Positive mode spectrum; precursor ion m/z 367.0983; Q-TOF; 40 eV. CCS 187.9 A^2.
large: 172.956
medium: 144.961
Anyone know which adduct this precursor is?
[M+H]+
Anyone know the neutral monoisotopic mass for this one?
366.0902
Possible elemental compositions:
C22H19FS2 (-0.5 ppm), C15H21Cl2FN2O3 (-0.8 ppm), C18H20Cl2N2O2 (+2.3 ppm), C13H26Cl2FO4P (-5.3 ppm), C11H25Cl2N2O5P (+8.8 ppm); 150 CHNOPSFCl formulas within 10 ppm
Neutral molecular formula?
C18H20Cl2N2O2
Peak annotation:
172.956 C7H3Cl2O+; 144.961 C6H3Cl2+
What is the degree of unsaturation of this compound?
9
Structural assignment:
COc1cccc(C(CNC(=O)c2cc(Cl)ccc2Cl)N(C)C)c1
